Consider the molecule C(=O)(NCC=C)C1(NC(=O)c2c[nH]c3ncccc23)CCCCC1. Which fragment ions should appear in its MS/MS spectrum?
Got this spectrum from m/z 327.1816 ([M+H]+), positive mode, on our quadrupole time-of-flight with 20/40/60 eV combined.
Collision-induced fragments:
strong (>30%): 145.040 [C8H5N2O+] 242.130 [C14H16N3O+] 327.182 [C18H23N4O2+]
medium (5-30%): 117.045 [C7H5N2+] 119.061 [C7H7N2+] 225.104 [C14H13N2O+] 270.124 [C15H16N3O2+]
weak (<5%): 98.097 [C6H12N+] 118.052 [C7H6N2+] 132.069 [C8H8N2+] 162.067 [C8H8N3O+] 197.071 [C12H9N2O+] 214.135 [C13H16N3+] 224.119 [C14H14N3+]
